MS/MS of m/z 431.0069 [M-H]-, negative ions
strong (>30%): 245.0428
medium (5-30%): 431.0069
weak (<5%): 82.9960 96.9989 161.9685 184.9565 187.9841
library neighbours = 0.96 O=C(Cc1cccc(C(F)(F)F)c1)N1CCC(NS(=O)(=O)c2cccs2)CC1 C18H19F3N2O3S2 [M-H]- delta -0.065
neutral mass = 432.0136
candidate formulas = C24H14ClO2PS (+0.3 ppm), C17H18Cl2N2O3S2 (+1.4 ppm), C22H10FN2O3PS (+1.8 ppm), C10H15Cl2N6O7P (+5.8 ppm), C12H16Cl2F2N6OS2 (-7.0 ppm); 363 CHNOPSFCl formulas within 10 ppm
formula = C17H18Cl2N2O3S2
smiles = O=C(Cc1ccc(Cl)c(Cl)c1)N1CCC(NS(=O)(=O)c2cccs2)CC1
instrument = Bruker timsTOF Pro 2
collision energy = 20/40/60 eV combined
ccs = 203.2
